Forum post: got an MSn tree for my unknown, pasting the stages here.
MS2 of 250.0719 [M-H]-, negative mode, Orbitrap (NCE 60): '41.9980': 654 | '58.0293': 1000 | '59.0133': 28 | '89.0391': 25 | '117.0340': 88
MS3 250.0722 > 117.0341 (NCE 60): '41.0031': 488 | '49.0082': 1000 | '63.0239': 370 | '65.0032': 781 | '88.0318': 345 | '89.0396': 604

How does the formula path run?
C12H12NO5- -(C4H7NO4)-> C8H5O-
FORMULA: C12H13NO5
SMILES: O=C(C)NC(CC(=O)O)c1ccc2c(c1)OCO2
